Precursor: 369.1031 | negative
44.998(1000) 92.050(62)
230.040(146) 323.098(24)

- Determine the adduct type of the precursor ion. [M+HCOO]-
- Formula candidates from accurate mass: C17H16N4OS (+1.3 ppm), C9H20F3N2O5P (-4.0 ppm), C13H22Cl2F4 (+4.4 ppm); 30 CHNOPSFCl formulas within 5 ppm
- What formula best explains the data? C17H16N4OS
- Structure, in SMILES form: N(C(=O)NCCc1csc(-c2ccccn2)n1)c1ccccc1
- Instrument: Orbitrap ID-X
- Energy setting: NCE 20%
